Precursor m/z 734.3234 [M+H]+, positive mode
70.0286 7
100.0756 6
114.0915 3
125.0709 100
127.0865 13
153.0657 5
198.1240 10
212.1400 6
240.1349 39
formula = C40H49Cl2N5O4
fragments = 240.1349 C11H18N3O3+; 212.1400 C10H18N3O2+; 198.1240 C9H16N3O2+; 153.0657 C7H9N2O2+; 127.0865 C6H11N2O+; 125.0709 C6H9N2O+; 100.0756 C5H10NO+; 70.0286 C3H4NO+
smiles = CCOc1cc(C(C)(C)C)ccc1C1=NC(C)(c2ccc(Cl)cc2)C(C)(c2ccc(Cl)cc2)N1C(=O)N1CCN(CC(=O)N2CCOCC2)CC1
instrument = Orbitrap ID-X
collision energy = 45% (normalized)
